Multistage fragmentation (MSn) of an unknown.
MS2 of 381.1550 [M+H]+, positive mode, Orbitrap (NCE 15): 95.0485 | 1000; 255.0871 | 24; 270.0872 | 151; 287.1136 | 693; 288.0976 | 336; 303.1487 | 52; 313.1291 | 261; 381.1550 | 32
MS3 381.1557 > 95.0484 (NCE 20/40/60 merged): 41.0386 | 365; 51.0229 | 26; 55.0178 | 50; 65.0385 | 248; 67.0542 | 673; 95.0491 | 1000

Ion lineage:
C20H21N4O4+ -(C14H14N4O3)-> C6H7O+
Empirical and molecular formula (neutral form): C20H20N4O4
Structural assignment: COCCn1c(=O)c2cc(C(=O)NC(C)c3ccco3)nn2c2ccccc21
Name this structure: N-[1-(FURAN-2-YL)ETHYL]-5-(2-METHOXYETHYL)-4-OXO-4H,5H-PYRAZOLO[1,5-A]QUINOXALINE-2-CARBOXAMIDE
